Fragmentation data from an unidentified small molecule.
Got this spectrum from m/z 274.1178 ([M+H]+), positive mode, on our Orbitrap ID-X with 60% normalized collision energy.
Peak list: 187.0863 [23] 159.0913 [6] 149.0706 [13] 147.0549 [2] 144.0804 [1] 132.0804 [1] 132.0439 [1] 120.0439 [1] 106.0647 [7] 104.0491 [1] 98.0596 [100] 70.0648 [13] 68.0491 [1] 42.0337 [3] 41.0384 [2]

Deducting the [M+H]+ adduct from the precursor gives 274.1178 - 1.0073 = 273.1105 Da.
Considering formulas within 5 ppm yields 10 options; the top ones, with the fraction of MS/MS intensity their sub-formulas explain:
C10H19F3NO2P -0.1 ppm, 68%
C9H16ClN7O +0.1 ppm, 94%
C8H16N7O2P +0.8 ppm, 100%
C9H15F4N3O2 +1.8 ppm, 68%
C14H15N3O3 -3.0 ppm, 100%
Rather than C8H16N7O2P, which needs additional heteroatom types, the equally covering C14H15N3O3 is selected (-3.0 ppm, RDBE 9).
Fragments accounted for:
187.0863 C11H11N2O+, loss of C3H5NO2
159.0913 C10H11N2+, loss of C4H5NO3
149.0706 C8H9N2O+, loss of C6H7NO2
106.0647 C7H8N+, loss of C7H8N2O3
98.0596 C5H8NO+, loss of C9H8N2O2
70.0648 C4H8N+, loss of C10H8N2O3
42.0337 C2H4N+, loss of C12H12N2O3
Candidate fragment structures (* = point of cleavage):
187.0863 *CCC(*)N1Cc2c(N)cccc2C1=O
149.0706 *N1Cc2c(N)cccc2C1=O
106.0647 *Cc1c(*)cccc1N
Taken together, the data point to CN1C(=O)CCC(N2Cc3c(N)cccc3C2=O)C1=O (C14H15N3O3).
